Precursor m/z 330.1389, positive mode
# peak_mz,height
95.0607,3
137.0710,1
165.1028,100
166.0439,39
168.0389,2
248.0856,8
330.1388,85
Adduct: [M+H]+
Neutral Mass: 329.1310
Formula: C16H19N5OS
Fragments: 248.0856 C12H14N3OS+, 166.0439 C7H8N3S+, 165.1028 C9H13N2O+
Smiles: Cc1cc2c(NC3CCCOC3c3cnn(C)c3)ncnc2s1
Instrument: Bruker timsTOF Pro 2
Collision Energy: 20 eV
Ccs: 178.9
